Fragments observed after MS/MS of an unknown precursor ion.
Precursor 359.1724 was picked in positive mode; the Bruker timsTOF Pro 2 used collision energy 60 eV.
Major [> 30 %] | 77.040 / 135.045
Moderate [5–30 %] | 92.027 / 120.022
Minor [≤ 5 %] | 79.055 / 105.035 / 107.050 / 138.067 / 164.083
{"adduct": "[M+H]+", "neutral_mass": "358.1641", "precursor_ion": "C18H23N4O4+", "fragments": "135.045 C8H7O2+, 105.035 C7H5O+, 79.055 C6H7+, 77.040 C6H5+", "diagnostic_ions": "135.045 = methylenedioxybenzyl or methoxybenzoyl; 105.035 = benzoyl; 77.040 = phenyl", "formula": "C18H22N4O4", "rdbe": "10", "groups": "amide; methoxy; aniline nitrogen; benzene ring; morpholine", "smiles": "Cn1ccnc(NCC2CN(C(=O)c3ccccc3OC)CCO2)c1=O"}
